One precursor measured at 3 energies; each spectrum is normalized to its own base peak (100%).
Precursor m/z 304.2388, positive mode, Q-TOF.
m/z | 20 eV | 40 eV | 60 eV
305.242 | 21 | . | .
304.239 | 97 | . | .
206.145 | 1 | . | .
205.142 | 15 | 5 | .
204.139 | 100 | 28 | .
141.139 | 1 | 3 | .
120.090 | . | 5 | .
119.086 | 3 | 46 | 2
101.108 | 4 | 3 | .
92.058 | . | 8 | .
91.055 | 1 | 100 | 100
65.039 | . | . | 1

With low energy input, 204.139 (C13H18NO+) is the prominent product ion; with high energy input, 91.055 (C7H7+) is.
- Ion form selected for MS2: [M+H]+
- Main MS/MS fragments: 204.139 C13H18NO+; 119.086 C9H11+; 91.055 C7H7+
- Which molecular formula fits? C18H29N3O
- Structure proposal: CCC(C(=O)NCC(C)N1CCN(C)CC1)c1ccccc1
- Compound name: N-[2-(4-methylpiperazin-1-yl)propyl]-2-phenylbutanamide
